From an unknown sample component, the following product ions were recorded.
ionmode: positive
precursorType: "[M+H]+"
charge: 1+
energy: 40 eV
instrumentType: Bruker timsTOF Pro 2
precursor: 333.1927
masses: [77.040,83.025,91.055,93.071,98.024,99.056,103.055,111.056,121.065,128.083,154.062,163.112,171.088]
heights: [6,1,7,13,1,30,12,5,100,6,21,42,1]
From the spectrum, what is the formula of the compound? C17H24N4O3. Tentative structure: CC(C)Oc1cccc(C(C)NC(=O)NCCc2nc(C)no2)c1.
